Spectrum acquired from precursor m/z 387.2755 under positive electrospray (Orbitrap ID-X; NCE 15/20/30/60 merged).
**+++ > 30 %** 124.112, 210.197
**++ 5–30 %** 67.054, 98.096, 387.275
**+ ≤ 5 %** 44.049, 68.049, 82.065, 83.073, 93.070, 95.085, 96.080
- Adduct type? [M+H]+
- Formula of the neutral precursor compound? C22H34N4O2
- Structure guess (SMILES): COc1cccc(CCNC(=O)N2CCN(C3CC4CCC(C3)N4C)CC2)c1
